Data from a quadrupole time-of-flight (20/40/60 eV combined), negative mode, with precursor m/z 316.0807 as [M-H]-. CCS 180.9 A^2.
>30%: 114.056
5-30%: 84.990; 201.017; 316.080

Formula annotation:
C14H14F3NO4
Identify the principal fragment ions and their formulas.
201.017 C9H4F3O2-; 114.056 C5H8NO2-; 84.990 CF3O-
What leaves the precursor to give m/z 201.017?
C5H9NO2
What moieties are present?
carboxylic acid, amide, benzene ring, pyrrolidine, trifluoromethyl
Deduced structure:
O=C(O)C1CCN(C(=O)Cc2ccc(OC(F)(F)F)cc2)C1
